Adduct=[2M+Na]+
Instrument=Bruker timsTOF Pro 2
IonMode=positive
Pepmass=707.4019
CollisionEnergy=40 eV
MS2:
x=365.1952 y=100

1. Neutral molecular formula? C19H26N4O2
2. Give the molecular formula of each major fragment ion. 365.1952 C19H26N4NaO2+
